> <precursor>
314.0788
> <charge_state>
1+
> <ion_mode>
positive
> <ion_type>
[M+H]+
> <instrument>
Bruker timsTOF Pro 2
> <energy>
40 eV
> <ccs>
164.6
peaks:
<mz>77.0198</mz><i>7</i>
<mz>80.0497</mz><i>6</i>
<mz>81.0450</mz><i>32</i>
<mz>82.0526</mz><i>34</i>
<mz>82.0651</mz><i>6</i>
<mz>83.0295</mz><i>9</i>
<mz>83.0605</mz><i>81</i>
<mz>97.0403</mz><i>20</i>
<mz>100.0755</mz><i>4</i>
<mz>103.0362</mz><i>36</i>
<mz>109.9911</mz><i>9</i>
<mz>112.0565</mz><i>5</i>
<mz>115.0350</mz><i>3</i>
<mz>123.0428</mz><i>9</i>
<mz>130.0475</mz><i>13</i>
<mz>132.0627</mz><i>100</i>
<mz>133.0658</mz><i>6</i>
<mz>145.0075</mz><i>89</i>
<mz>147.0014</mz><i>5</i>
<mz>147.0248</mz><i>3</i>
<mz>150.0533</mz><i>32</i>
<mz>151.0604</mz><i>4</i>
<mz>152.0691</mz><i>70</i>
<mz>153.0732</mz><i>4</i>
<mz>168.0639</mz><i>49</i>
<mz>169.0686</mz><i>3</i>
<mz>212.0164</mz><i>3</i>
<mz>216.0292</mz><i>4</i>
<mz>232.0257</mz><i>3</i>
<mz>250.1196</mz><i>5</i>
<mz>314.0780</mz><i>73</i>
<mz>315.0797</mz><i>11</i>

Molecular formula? C10H14F3N3O3S
Q: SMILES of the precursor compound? Cn1nccc1S(=O)(=O)N1CCC(O)(C(F)(F)F)CC1
